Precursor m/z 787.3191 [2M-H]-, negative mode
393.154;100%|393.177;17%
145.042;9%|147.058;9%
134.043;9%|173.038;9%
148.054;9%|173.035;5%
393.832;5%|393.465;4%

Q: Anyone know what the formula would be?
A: C21H22N4O4
Q: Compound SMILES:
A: O=C(Cn1c(=O)[nH]c2ccccc21)NCc1ccc(C(=O)N2CCOCC2)cc1
Q: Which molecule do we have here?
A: N-{[4-(morpholine-4-carbonyl)phenyl]methyl}-2-(2-oxo-2,3-dihydro-1H-1,3-benzodiazol-1-yl)acetamide
Q: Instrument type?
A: Bruker timsTOF Pro 2
Q: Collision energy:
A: 60 eV
Q: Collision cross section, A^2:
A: 265.0
